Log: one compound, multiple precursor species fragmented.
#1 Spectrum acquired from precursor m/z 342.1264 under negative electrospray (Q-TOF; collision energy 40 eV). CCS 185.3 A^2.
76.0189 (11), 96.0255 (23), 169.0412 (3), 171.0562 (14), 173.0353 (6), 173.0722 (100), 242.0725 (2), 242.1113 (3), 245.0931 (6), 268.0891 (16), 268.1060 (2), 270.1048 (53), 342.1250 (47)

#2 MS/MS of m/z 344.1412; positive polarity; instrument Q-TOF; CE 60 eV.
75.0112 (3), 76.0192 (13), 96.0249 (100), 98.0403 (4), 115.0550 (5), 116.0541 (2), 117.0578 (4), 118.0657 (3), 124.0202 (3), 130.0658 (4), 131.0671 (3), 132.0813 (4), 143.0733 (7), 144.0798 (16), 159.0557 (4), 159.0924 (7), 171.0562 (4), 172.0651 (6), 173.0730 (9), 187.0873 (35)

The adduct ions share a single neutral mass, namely 343.1337 from 342.1264 as [M-H]-; 343.1339 from 344.1412 as [M+H]+.
{"formula": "C18H18FN3O3", "fragments": "from the [M-H]- precursor, 270.1048 C15H13FN3O-, 268.0891 C15H11FN3O-, 173.0722 C10H9N2O-, 171.0562 C10H7N2O-, 96.0255 C5H3FN-", "smiles": "C(OC)C(=O)N1CCCc2ccc(NC(=O)c3ccc(F)cn3)cc21"}
